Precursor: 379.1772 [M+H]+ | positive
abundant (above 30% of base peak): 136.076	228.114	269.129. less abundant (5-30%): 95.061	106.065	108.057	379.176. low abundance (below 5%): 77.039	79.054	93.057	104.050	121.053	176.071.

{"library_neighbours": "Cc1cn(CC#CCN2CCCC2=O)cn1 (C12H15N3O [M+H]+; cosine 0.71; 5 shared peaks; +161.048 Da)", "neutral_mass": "378.1692", "formula": "C21H22N4O3", "precursor_ion": "C21H23N4O3+", "fragments": "269.129 C16H17N2O2+; 228.114 C13H14N3O+; 136.076 C8H10NO+; 106.065 C7H8N+; 95.061 C5H7N2+", "diagnostic_ions": "77.039 = phenyl", "smiles": "COc1cccc(NC(=O)CN(Cc2nc(C3CC3)no2)c2ccccc2)c1", "instrument": "Bruker timsTOF Pro 2", "collision_energy": "stepped 20/40/60 eV", "ccs": "192.2"}
